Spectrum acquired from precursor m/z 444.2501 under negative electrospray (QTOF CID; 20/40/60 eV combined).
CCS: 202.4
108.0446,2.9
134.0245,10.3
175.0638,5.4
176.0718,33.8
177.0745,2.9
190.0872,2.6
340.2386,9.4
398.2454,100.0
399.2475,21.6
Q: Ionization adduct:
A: [M+HCOO]-
Q: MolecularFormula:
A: C23H33N3O3
Q: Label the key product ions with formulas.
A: 398.2454 C23H32N3O3-, 176.0718 C10H10NO2-, 134.0245 C7H4NO2-
Q: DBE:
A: 9
Q: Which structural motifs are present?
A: amide, tertiary amine, benzene ring, piperidine
Q: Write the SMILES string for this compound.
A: CC(NC(=O)COc1cccc(NC(=O)C2CC2)c1)C1CCCN(C2CCC2)C1
